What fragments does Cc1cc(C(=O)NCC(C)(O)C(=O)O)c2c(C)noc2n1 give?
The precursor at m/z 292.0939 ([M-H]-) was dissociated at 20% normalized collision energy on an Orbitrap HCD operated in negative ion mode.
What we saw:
{"peak_list": [[41.9981, 0.02], [98.0243, 0.02], [190.0617, 0.08], [191.0457, 0.05], [246.0879, 0.19], [274.0829, 0.04], [292.0934, 1.00]]}
